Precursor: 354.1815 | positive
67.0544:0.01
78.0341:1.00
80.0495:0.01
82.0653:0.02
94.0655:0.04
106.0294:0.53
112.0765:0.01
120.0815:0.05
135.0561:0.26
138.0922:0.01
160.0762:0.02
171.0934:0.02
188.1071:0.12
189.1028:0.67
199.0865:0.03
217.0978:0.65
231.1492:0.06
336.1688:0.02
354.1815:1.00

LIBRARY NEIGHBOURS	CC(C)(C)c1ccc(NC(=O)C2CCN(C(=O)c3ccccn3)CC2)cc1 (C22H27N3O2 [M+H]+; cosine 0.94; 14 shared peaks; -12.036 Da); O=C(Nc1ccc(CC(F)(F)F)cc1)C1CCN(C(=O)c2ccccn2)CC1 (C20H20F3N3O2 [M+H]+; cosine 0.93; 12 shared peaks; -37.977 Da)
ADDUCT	[M+H]+
NEUTRAL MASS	353.1739
CANDIDATE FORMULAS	C20H23N3O3 (+0.8 ppm), C10H24FN9O2S (-4.4 ppm), C14H25F2N3O5 (-5.7 ppm), C13H28N3O6P (+7.5 ppm); 46 CHNOPSFCl formulas within 10 ppm
FORMULA	C20H23N3O3
FRAGMENTS	217.0978 C12H13N2O2+; 189.1028 C11H13N2O+; 78.0341 C5H4N+
RDBE	11
GROUPS	amide, alcohol, benzene ring, pyridine, piperidine
SMILES	C(CO)c1ccc(NC(=O)C2CCN(C(=O)c3ccccn3)CC2)cc1
NAME	N-[4-(2-hydroxyethyl)phenyl]-1-(pyridine-2-carbonyl)piperidine-4-carboxamide
INSTRUMENT	Bruker timsTOF Pro 2
COLLISION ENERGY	20/40/60 eV combined
CCS	180.7
